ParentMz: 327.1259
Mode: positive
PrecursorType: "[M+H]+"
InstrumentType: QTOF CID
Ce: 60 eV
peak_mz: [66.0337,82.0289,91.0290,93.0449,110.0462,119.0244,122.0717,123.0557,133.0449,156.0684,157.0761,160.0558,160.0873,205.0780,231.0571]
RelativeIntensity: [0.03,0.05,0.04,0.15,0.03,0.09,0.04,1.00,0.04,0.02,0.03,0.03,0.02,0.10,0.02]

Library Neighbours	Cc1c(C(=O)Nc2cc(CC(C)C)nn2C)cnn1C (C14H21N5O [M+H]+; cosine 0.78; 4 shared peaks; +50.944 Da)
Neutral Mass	326.1179
Candidate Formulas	C8H17F2N8O2P (+1.9 ppm), C17H15FN4O2 (+2.2 ppm), C12H16ClFN8 (+4.8 ppm), C12H15F5N4O (+6.2 ppm), C10H20FN4O5P (+9.5 ppm); 55 CHNOPSFCl formulas within 10 ppm
Formula	C17H15FN4O2
Smiles	c1(C(=O)Nc2ccc(Oc3cccc(F)c3)nc2)cnn(C)c1C
